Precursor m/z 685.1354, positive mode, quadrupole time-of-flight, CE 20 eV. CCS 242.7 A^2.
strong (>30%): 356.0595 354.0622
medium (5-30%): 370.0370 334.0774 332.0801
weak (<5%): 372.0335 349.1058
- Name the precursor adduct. [2M+Na]+
- Give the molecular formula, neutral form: C16H14ClN3O3
